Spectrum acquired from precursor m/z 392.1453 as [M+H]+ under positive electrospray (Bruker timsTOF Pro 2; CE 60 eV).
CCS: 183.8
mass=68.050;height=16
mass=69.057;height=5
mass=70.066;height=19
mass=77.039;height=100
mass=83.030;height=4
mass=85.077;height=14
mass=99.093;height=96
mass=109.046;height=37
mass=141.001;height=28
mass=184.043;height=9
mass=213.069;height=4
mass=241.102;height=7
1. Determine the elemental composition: C19H22FN3O3S
2. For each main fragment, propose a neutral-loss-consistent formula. 109.046 C7H6F+; 99.093 C5H11N2+; 77.039 C6H5+; 70.066 C4H8N+; 68.050 C4H6N+
3. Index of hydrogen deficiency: 10
4. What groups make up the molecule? sulfonamide; urea; benzene ring; aryl fluoride
5. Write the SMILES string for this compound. O=C(NCc1ccccc1F)N1CCCN(S(=O)(=O)c2ccccc2)CC1
